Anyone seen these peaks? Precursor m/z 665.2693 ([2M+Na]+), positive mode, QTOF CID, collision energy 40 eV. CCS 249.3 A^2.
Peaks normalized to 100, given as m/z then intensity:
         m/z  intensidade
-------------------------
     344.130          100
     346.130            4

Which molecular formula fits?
C17H23NO3S
Major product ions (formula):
344.130 C17H23NNaO3S+
Double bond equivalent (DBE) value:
7
